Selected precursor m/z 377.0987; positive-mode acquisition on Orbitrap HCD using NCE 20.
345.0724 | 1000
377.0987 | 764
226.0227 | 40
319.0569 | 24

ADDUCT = [M+H]+
FORMULA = C18H20N2O3S2
FRAGMENTS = 345.0724 C17H17N2O2S2+; 226.0227 C9H10N2OS2+
SMILES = COCCn1c(SCC(=O)c2ccccc2)nc2c(c1=O)SC(C)C2
